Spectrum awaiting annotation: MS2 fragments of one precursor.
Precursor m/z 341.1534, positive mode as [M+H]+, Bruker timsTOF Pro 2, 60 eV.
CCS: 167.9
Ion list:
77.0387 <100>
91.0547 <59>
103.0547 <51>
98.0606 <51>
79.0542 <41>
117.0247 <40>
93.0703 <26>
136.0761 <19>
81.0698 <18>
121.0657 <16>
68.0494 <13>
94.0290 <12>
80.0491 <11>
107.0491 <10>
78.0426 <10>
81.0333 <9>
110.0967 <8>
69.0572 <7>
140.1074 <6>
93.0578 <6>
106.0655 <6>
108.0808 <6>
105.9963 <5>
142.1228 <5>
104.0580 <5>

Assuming [M+H]+, what neutral mass results? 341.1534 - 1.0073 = 340.1461 Da.
There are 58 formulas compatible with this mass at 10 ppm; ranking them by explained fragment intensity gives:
C16H24N2O4S +1.3 ppm, 100%
C14H21FN6OS -6.0 ppm, 96%
C15H22FN4O2P -0.9 ppm, 93%
C14H18F2N6O2 +0.6 ppm, 92%
C10H25N6O3PS +4.3 ppm, 91%
C16H24N2O4S explains the most fragment signal, so it is taken as the formula (+1.3 ppm, 6 rings plus double bonds).
Which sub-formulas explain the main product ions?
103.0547 C8H7+, loss of C8H18N2O4S
98.0606 C5H8NO+, loss of C11H17NO3S
91.0547 C7H7+, loss of C9H18N2O4S
79.0542 C6H7+, loss of C10H18N2O4S
77.0387 C6H5+, loss of C10H20N2O4S
Matched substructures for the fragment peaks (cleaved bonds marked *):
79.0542 *C1CCCCC1*
In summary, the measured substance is C1CCCC2C1OCCN2S(=O)(=O)N1CCCC1c1ccco1, of composition C16H24N2O4S.
